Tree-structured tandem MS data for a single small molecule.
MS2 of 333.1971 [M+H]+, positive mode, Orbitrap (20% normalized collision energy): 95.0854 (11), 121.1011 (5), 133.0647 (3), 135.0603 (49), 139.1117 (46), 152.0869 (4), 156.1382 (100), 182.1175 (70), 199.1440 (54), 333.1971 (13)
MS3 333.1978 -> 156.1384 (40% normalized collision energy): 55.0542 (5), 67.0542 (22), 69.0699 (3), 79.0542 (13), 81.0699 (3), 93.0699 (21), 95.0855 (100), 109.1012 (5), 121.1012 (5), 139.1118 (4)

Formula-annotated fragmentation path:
C19H26FN2O2+ -(C10H8FNO)-> C9H18NO+
Question: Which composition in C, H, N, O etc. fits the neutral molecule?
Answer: C19H25FN2O2
Question: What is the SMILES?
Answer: O=C(NC1CCc2c(F)cccc21)NC1CCCC12CCOCC2
